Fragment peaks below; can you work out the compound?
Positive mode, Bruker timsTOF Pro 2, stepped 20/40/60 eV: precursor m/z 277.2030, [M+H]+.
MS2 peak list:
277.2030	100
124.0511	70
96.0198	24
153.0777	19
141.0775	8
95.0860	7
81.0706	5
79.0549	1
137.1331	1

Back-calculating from [M+H]+, 277.2030 - 1.0073 yields a neutral mass of 276.1957 Da.
Candidates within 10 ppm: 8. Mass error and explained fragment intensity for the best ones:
C12H25FN4O2 -1.6 ppm, 9%
C15H24N4O +2.6 ppm, 100%
C13H29N2O2P -3.4 ppm, 10%
C15H32S2 +4.3 ppm, 14%
C8H21FN10 +8.2 ppm, 10%
Annotation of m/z 124.0511 as C5H6N3O+ requires C15H24N4O; C15H32S2 cannot supply it.
On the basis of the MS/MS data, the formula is C15H24N4O (+2.6 ppm; 6 rings and double bonds).
Fragment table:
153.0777 C6H9N4O+, loss of C9H16
141.0775 C5H9N4O+, loss of C10H16
124.0511 C5H6N3O+, loss of C10H19N
96.0198 C3H2N3O+, loss of C12H23N
95.0860 C7H11+, loss of C8H14N4O
81.0706 C6H9+, loss of C9H16N4O
Identified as 4-(2-cyclohexylpyrrolidine-1-carbonyl)-2-ethyl-2H-1,2,3-triazole (C15H24N4O); SMILES: CCn1ncc(C(=O)N2CCCC2C2CCCCC2)n1
Stereo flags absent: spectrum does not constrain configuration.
